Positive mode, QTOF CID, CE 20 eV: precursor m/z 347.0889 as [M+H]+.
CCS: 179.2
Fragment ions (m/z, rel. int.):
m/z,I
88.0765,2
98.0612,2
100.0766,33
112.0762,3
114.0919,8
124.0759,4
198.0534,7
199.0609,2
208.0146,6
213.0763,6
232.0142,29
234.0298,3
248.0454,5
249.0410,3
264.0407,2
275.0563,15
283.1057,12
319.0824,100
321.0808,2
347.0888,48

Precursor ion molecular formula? C14H15ClF3N4O+. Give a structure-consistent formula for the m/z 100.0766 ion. C5H10NO+. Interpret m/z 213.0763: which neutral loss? C3H6ClF3. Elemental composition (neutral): C14H14ClF3N4O. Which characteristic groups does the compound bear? tertiary amine; benzene ring; morpholine; trifluoromethyl; aryl chloride. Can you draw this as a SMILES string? FC(F)(F)c1ccc(Cl)c(-n2cc(CN3CCOCC3)nn2)c1.
